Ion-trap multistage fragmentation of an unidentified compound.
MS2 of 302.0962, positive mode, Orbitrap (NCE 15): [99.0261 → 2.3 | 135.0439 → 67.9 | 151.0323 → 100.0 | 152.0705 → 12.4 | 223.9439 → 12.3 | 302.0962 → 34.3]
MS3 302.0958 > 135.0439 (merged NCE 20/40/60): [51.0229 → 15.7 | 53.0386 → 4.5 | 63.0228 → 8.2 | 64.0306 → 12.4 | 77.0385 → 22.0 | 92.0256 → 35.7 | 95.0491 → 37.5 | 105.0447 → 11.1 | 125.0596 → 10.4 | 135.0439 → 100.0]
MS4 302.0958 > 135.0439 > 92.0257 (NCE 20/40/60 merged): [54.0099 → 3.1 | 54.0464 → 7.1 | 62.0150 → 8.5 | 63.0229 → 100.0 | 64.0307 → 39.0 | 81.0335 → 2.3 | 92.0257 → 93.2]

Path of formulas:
C15H16N3O2S+ -(C7H9N3S)-> C8H7O2+ -(C2H3O)-> C6H4O+
What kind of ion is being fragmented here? [M+H]+
Deduce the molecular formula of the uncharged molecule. C15H15N3O2S
Known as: 4-methoxy-N-[(3-methylpyridin-2-yl)carbamothioyl]benzamide
Assigned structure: COc1ccc(C(=O)NC(=S)Nc2ncccc2C)cc1
